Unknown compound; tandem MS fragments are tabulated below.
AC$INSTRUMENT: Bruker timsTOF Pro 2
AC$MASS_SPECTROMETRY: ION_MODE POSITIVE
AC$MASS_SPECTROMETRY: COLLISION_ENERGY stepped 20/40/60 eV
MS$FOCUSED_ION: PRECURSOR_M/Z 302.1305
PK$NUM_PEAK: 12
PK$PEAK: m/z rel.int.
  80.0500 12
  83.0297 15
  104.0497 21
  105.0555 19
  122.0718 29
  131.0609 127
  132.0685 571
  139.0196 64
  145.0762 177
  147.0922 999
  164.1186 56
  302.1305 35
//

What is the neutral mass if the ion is [M+H]+? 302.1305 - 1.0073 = 301.1232 Da.
Formula: C16H16FN3O2, +1.9 ppm, RDBE 10 (one of 32 candidates at 10 ppm).
Consistent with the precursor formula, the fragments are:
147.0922 C9H11N2+, loss of C7H6FNO2
145.0762 C9H9N2+, loss of C7H8FNO2
139.0196 C7H4FO2+, loss of C9H13N3
132.0685 C8H8N2+, loss of C8H9FNO2
131.0609 C8H7N2+, loss of C8H10FNO2
Everything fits N-[cyclopropyl(4-methylpyrimidin-2-yl)methyl]-2-fluoro-6-hydroxybenzamide, C16H16FN3O2, SMILES Cc1ccnc(C(NC(=O)c2c(O)cccc2F)C2CC2)n1.
